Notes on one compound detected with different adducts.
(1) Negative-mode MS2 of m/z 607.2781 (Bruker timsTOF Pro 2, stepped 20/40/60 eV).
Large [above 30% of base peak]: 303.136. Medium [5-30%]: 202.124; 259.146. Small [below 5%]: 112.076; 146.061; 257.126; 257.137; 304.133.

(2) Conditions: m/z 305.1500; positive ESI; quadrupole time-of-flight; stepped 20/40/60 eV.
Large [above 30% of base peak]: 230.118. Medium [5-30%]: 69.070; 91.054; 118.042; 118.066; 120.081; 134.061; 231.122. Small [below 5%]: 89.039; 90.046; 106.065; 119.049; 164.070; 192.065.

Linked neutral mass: 304.1427 from 607.2781 as [2M-H]-, 304.1427 from 305.1500 as [M+H]+
Candidate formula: C16H20N2O4. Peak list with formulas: from the [2M-H]- precursor, 303.136 C16H19N2O4-; 259.146 C15H19N2O2-; 202.124 C13H16NO-. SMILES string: C(=O)(NCC(=O)O)c1ccc(CNC(=O)C2CCCC2)cc1.
